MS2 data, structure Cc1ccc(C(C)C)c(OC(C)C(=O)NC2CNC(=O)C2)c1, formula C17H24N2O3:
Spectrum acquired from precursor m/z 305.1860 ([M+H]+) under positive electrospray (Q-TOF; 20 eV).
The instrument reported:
1) m=84.0447 h=100 C4H6NO+
2) m=101.0709 h=3 C4H9N2O+
3) m=135.0809 h=20 C9H11O+
4) m=156.0908 h=2 C7H12N2O2+
5) m=163.0755 h=3 C10H11O2+
6) m=177.1279 h=33 C12H17O+
7) m=180.1022 h=17 C10H14NO2+
8) m=222.1502 h=6 C13H20NO2+
9) m=305.1880 h=4 C17H25N2O3+
Ion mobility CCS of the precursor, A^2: 180.0
